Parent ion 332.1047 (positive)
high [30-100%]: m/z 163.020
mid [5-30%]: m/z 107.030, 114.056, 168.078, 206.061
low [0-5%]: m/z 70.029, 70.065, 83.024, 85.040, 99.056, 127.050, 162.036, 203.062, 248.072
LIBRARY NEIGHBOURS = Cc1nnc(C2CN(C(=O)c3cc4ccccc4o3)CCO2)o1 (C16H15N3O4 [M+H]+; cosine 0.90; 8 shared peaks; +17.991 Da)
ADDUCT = [M+H]+
NEUTRAL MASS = 331.0968
CANDIDATE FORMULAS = C16H14FN3O4 (+1.8 ppm), C13H19Cl2N5O (+2.3 ppm), C10H16F3N3O6 (-5.1 ppm), C12H23Cl2NO5 (+6.3 ppm), C9H11F2N9O3 (+6.4 ppm); 70 CHNOPSFCl formulas within 10 ppm
FORMULA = C16H14FN3O4
SMILES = Cc1nnc(C2CN(C(=O)c3cc4cc(F)ccc4o3)CCO2)o1
INSTRUMENT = Bruker timsTOF Pro 2
COLLISION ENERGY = 40 eV
CCS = 173.1
